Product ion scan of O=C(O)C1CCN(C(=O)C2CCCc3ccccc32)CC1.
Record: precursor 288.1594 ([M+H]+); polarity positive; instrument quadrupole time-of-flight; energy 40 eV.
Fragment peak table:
(84.081, 45), (91.055, 132), (112.077, 93), (116.063, 45), (129.071, 47), (130.087, 90), (131.086, 999).
